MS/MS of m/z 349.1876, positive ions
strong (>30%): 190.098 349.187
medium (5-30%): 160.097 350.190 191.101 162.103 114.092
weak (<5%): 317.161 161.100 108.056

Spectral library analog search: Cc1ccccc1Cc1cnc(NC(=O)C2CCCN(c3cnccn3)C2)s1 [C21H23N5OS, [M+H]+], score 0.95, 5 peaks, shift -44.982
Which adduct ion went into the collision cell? [M+H]+
Assigned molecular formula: C17H24N4O4
Predicted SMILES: COCC1(C(=O)O)CCCN1C(=O)C1CCN(c2cnccn2)CC1
MS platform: Bruker timsTOF Pro 2
Collision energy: 20 eV
Collision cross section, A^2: 172.6
